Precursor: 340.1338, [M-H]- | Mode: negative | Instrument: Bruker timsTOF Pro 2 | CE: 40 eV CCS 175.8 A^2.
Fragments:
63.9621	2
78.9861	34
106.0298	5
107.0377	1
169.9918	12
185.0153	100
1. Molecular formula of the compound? C15H23N3O4S
2. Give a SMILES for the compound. CS(=O)(=O)Nc1ccc(OCCNC(=O)NC2CCCC2)cc1
